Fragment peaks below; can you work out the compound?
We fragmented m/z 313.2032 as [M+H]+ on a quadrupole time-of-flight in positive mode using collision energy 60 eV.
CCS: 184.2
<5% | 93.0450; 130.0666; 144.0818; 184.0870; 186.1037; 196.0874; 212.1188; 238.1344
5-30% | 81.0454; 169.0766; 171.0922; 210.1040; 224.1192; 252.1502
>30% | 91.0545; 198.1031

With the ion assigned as [M+H]+, the free molecule has mass 313.2032 - 1.0073 = 312.1959.
19 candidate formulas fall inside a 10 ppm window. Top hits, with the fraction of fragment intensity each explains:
C16H29N2O2P -2.4 ppm, 80%
C18H24N4O +2.9 ppm, 100%
C17H29ClN2O -2.9 ppm, 80%
C11H21FN10 +7.9 ppm, 82%
Top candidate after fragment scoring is C18H24N4O at +2.9 ppm with RDBE 9.
Fragment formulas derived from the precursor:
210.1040 C13H12N3+, loss of C5H13NO
198.1031 C12H12N3+, loss of C6H13NO
171.0922 C11H11N2+, loss of C7H14N2O
169.0766 C11H9N2+, loss of C7H16N2O
91.0545 C7H7+, loss of C11H18N4O; benzyl/tropylium
Fragments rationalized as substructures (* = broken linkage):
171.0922 *c1ccnc(Cc2ccccc2)n1
169.0766 *c1ccnc(Cc2ccccc2)n1
91.0545 *Cc1ccccc1
The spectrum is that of 2-{[1-(2-benzylpyrimidin-4-yl)piperidin-4-yl]amino}ethan-1-ol, C18H24N4O, SMILES OCCNC1CCN(c2ccnc(Cc3ccccc3)n2)CC1.
Be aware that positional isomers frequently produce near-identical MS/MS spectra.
